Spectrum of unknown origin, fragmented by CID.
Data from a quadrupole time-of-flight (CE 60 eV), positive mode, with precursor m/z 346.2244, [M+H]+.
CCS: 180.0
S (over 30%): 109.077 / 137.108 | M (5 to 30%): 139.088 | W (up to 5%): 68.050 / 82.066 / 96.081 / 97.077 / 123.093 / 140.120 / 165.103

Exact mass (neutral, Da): 345.2165
Determine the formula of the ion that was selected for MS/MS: C18H28N5O2+
Write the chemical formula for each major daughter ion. 139.088 C7H11N2O+; 137.108 C8H13N2+; 109.077 C6H9N2+
Which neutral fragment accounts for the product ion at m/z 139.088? C11H17N3O
Determine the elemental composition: C18H27N5O2
What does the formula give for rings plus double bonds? 8
Structure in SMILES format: CCn1nc(C)c(CC(=O)N2CCCC(c3nnc(C)o3)C2C)c1C
